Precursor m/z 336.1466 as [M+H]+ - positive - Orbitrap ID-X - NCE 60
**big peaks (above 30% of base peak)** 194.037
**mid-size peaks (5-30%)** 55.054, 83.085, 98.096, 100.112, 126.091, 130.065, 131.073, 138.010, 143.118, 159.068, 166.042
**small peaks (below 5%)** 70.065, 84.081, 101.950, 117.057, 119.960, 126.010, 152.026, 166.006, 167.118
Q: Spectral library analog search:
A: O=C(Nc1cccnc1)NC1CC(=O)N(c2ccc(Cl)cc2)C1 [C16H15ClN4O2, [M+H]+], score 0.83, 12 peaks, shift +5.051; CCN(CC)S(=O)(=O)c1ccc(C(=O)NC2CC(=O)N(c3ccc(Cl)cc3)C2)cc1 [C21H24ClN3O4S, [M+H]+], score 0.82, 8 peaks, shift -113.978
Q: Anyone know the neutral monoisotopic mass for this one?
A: 335.1401
Q: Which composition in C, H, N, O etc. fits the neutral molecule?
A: C17H22ClN3O2
Q: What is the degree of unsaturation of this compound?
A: 8
Q: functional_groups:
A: lactam, urea, benzene ring, piperidine, aryl chloride
Q: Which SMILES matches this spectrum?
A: CC1CCCN(C(=O)NC2CC(=O)N(c3ccc(Cl)cc3)C2)C1
